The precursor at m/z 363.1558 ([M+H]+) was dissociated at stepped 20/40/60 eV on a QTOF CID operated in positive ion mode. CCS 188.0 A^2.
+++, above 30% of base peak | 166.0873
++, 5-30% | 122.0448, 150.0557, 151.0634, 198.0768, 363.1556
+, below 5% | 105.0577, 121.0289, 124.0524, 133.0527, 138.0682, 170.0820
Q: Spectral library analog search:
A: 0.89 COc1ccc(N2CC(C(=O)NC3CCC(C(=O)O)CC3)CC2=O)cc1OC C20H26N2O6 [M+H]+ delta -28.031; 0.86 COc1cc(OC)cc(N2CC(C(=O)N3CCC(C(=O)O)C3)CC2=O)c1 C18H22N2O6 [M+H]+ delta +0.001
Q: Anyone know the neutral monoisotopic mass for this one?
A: 362.1478
Q: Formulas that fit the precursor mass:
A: C18H22N2O6 (+2.0 ppm), C19H23FN2O2S (+5.8 ppm), C14H18N8O4 (+9.5 ppm); 90 CHNOPSFCl formulas within 10 ppm
Q: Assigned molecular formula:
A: C18H22N2O6
Q: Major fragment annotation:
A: 198.0768 C9H12NO4+, 166.0873 C9H12NO2+, 151.0634 C8H9NO2+, 150.0557 C8H8NO2+, 138.0682 C8H10O2+
Q: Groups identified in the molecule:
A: carboxylic acid; amide; lactam; methoxy; benzene ring; pyrrolidine
Q: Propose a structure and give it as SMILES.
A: O=C(C1CC(=O)N(c2ccc(OC)c(OC)c2)C1)N1CCC(C(=O)O)C1
